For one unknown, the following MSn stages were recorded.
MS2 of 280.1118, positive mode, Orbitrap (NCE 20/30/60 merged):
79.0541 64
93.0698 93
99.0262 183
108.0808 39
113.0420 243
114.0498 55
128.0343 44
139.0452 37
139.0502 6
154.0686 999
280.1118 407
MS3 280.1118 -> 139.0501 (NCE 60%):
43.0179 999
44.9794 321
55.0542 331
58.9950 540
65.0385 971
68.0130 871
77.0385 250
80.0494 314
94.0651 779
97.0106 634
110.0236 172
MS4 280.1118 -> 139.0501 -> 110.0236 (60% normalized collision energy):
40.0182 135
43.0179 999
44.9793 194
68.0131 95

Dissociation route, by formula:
C13H18N3O2S+ -(C7H11NS)-> C6H7N2O2+ -(CH3N)-> C5H4NO2+
By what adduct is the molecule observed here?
[M+H]+
Based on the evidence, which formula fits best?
C13H17N3O2S
Translate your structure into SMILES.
Cc1ocnc1C(=O)NCc1nc(C(C)(C)C)cs1
